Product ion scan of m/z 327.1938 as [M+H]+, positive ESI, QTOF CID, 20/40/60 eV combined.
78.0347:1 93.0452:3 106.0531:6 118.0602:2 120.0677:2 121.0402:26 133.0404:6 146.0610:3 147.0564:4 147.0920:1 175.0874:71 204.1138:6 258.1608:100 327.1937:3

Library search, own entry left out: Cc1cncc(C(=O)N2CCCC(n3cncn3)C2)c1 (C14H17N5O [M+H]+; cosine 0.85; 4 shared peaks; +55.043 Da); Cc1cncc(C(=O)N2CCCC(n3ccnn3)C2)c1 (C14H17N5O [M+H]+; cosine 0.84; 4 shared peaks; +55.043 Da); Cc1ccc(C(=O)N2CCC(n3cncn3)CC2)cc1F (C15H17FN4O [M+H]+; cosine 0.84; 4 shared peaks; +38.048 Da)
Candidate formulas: C16H26F4O2 (-1.1 ppm), C15H27N4O2P (-2.0 ppm), C17H22N6O (+3.1 ppm), C21H26O3 (-5.1 ppm), C16H29F3OS (-8.0 ppm); 32 CHNOPSFCl formulas within 10 ppm
Which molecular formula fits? C17H22N6O
Fragment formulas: 258.1608 C15H20N3O+; 175.0874 C10H11N2O+; 121.0402 C6H5N2O+
Structure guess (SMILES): O=C(c1ccc(NCC2CC2)nc1)N1CCCC1Cn1ccnn1
What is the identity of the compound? N-(cyclopropylmethyl)-5-[(2S)-2-[(1H-1,2,3-triazol-1-yl)methyl]pyrrolidine-1-carbonyl]pyridin-2-amine
